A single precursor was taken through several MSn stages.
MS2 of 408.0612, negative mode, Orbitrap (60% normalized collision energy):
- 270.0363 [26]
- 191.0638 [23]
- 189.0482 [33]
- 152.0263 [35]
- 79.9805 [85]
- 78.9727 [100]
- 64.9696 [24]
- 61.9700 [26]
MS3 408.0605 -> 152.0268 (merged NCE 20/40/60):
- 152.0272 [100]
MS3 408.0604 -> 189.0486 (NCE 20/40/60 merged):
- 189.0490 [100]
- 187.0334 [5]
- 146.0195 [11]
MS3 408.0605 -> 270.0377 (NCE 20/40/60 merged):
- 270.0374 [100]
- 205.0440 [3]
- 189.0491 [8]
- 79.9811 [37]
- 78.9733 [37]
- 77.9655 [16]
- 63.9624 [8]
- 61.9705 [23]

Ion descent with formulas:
C18H19ClN3O2S2- -(C10H12N2O2S2)-> C8H7ClN-
C18H19ClN3O2S2- -(C8H10ClNO2S)-> C10H9N2S-
C18H19ClN3O2S2- -(C8H7Cl)-> C10H12N3O2S2-
{"adduct": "[M-H]-", "formula": "C18H20ClN3O2S2", "smiles": "Cc1cc(-c2c(C)sc(C)c2S(=O)(=O)NCCc2ccc(Cl)cc2)n[nH]1", "name": "N-[2-(4-CHLOROPHENYL)ETHYL]-2,5-DIMETHYL-4-(3-METHYL-1H-PYRAZOL-5-YL)THIOPHENE-3-SULFONAMIDE"}
